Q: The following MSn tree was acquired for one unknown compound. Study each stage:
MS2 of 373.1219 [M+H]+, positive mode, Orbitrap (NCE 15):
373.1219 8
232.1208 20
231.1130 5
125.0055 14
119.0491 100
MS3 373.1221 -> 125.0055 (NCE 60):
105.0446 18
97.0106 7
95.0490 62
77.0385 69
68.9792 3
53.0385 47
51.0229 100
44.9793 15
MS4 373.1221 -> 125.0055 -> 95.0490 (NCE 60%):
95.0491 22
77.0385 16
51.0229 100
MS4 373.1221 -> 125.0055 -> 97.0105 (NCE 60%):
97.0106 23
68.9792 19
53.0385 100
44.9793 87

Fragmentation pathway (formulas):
C19H21N2O4S+ -(C13H16N2O3)-> C6H5OS+ -(CO)-> C5H5S+
formula: C19H20N2O4S
smiles: c1(S(=O)(=O)c2nc(-c3ccccc3C)oc2NCCOC)ccccc1
